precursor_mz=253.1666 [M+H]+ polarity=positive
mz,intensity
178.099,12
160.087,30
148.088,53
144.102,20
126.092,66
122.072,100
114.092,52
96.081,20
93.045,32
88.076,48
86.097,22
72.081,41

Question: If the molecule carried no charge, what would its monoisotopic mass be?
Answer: 252.1586
Question: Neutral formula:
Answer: C12H20N4O2
Question: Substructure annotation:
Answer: alcohol, tertiary amine, morpholine, pyrimidine
Question: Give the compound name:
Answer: (4-methyl-3-{[(5-methylpyrimidin-2-yl)amino]methyl}morpholin-3-yl)methanol
Question: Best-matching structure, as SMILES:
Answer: Cc1cnc(NCC2(CO)COCCN2C)nc1
Question: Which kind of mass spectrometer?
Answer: Bruker timsTOF Pro 2
Question: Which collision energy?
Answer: 40 eV
Question: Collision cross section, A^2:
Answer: 155.0
